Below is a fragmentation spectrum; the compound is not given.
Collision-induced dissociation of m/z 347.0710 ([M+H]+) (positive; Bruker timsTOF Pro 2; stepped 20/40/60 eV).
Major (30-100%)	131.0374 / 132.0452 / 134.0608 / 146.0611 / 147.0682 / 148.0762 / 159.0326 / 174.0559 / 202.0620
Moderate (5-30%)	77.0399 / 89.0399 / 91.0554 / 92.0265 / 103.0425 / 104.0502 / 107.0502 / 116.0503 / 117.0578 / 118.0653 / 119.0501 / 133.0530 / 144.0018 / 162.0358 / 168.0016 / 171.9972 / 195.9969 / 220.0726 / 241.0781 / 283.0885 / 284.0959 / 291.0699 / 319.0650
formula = C16H12ClFN4O2
smiles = COc1cccc(-n2cc(C(=O)Nc3cccc(F)c3Cl)nn2)c1
